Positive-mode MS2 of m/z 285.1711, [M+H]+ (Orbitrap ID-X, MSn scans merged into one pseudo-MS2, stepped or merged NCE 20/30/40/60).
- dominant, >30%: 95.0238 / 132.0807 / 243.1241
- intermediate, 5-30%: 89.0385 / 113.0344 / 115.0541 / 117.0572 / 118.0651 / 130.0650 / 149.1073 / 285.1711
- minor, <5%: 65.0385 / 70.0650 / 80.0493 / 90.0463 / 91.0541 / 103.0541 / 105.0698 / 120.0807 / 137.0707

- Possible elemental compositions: C16H20N4O (+0.4 ppm), C16H28S2 (+2.0 ppm), C8H24N6O3S (+2.7 ppm), C13H21FN4O2 (-3.6 ppm), C11H20F4N4 (+5.0 ppm); 7 CHNOPSFCl formulas within 5 ppm
- So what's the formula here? C16H20N4O
- Exercise: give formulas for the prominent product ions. 243.1241 C13H15N4O+; 132.0807 C9H10N+; 95.0238 C4H3N2O+
- Which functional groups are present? amide; pyridine; pyrrolidine; pyrazole
- Molecular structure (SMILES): CC(C)n1nccc1C(=O)N1CCCC1c1cccnc1
